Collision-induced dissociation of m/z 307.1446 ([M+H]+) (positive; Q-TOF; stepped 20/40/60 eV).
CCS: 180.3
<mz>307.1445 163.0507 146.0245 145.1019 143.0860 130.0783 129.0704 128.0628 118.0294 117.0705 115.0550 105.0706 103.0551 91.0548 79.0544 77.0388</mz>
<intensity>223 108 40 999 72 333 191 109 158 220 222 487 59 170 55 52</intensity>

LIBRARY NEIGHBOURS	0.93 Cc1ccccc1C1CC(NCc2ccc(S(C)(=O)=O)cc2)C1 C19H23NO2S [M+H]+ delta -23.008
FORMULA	C19H18N2O2
DIAGNOSTIC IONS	91.0548 = benzyl/tropylium
RDBE	12
SMILES	C(=O)(NC1CC(c2ccccc2C)C1)c1nccc2occc12
